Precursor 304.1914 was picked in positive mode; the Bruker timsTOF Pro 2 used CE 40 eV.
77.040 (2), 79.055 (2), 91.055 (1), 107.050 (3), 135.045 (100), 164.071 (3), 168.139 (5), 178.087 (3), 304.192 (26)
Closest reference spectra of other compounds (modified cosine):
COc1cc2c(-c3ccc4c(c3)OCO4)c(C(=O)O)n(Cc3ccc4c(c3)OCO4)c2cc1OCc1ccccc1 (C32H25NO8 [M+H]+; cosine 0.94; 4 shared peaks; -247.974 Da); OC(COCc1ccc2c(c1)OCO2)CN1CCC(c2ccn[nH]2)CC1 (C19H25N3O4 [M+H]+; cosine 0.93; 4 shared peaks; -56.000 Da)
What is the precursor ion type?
[M+H]+
Deduce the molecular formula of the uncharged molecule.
C18H25NO3
Which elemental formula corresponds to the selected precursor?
C18H26NO3+
Q: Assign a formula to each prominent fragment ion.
168.139 C10H18NO+; 135.045 C8H7O2+
The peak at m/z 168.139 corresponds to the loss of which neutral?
C8H8O2
Report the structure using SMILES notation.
O=C(O)c1cccc(CN2CCC(C3CCCCO3)CC2)c1
Identify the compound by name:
3-{[4-(oxan-2-yl)piperidin-1-yl]methyl}benzoic acid
